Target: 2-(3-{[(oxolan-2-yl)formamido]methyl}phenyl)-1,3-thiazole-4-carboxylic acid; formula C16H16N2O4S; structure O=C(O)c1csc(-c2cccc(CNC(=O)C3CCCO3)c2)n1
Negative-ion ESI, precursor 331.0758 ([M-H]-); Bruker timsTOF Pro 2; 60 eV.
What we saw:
187.034 [100] [C10H7N2S-] / 102.035 [67] [C7H4N-] / 81.975 [52] [C3NS-] / 169.040 [20] / 150.013 [19] / 201.067 [16] / 140.048 [13] / 184.074 [13] / 147.010 [11] / 149.027 [11] / 173.016 [10] / 197.027 [9] / 149.031 [9] / 126.068 [2]
Ion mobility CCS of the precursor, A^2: 185.8
